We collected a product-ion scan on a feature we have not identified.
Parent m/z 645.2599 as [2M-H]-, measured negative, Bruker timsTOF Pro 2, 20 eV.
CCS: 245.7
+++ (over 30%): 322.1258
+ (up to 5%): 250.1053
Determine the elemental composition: C17H19F2NO3. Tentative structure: C12CCCC1C2C(=O)N(CCC(=O)O)Cc1cccc(F)c1F.
